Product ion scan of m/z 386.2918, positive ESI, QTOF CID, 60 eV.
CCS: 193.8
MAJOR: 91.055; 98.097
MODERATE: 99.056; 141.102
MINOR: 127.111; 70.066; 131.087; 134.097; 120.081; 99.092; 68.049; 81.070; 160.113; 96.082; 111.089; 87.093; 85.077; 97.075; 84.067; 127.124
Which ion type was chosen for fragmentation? [M+H]+
What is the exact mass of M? 385.2842
Parent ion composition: C22H36N5O+
Determine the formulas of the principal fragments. 141.102 C7H13N2O+, 134.097 C9H12N+, 131.087 C10H11+, 120.081 C8H10N+, 99.056 C4H7N2O+, 98.097 C6H12N+, 91.055 C7H7+, 70.066 C4H8N+
m/z 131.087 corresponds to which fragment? C10H11+
The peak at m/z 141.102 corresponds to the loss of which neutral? C15H23N3
Which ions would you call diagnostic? 91.055 = benzyl/tropylium; 70.066 = pyrrolinium (proline/pyrrolidine immonium)
What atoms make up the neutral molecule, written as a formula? C22H35N5O
Rings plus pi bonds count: 8
Which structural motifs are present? secondary amine, tertiary amine, urea, benzene ring, piperidine, piperazine, pyrrolidine
Annotation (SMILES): CC1CC(NC(=O)N2CCN(C3CCN(Cc4ccccc4)C3)CC2)CCN1
